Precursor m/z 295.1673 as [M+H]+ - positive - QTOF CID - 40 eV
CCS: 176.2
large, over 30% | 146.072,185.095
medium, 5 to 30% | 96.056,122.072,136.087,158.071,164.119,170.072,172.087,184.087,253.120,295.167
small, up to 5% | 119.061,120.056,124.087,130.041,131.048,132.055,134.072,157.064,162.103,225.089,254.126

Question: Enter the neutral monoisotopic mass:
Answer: 294.1593
Question: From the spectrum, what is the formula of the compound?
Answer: C16H18N6
Question: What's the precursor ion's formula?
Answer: C16H19N6+
Question: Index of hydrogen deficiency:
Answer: 11
Question: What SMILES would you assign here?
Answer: N#Cc1ccc(N2CCCC(c3nncn3C3CC3)C2)cn1
